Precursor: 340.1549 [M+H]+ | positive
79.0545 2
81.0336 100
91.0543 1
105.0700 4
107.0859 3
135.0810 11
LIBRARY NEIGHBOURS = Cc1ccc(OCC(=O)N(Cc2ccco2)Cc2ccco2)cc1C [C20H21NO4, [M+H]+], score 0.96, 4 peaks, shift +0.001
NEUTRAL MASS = 339.1471
CANDIDATE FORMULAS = C20H21NO4 (+1.7 ppm), C11H26N5O3PS (-5.2 ppm), C16H17N7O2 (+9.6 ppm); 46 CHNOPSFCl formulas within 10 ppm
FORMULA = C20H21NO4
SMILES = CCc1ccc(OCC(=O)N(Cc2ccco2)Cc2ccco2)cc1
INSTRUMENT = Bruker timsTOF Pro 2
COLLISION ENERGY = 40 eV
CCS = 184.9
